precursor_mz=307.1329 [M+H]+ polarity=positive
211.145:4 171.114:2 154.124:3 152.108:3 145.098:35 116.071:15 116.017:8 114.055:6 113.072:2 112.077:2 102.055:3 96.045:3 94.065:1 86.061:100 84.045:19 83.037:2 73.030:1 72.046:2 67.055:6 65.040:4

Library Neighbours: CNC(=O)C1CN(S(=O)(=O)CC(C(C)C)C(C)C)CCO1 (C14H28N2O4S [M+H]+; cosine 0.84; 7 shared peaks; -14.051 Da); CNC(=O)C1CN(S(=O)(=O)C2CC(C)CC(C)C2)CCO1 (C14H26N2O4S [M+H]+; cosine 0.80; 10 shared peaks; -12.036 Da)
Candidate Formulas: C13H18N6OS (-2.1 ppm), C12H22N2O5S (+2.2 ppm), C8H15F5N6O (+9.4 ppm); 41 CHNOPSFCl formulas within 10 ppm
Formula: C12H22N2O5S
Rdbe: 3
Smiles: CNC(=O)C1CN(S(=O)(=O)C2(COC)CC2C)CCO1
Instrument: Bruker timsTOF Pro 2
Collision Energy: 40 eV
Ccs: 161.6
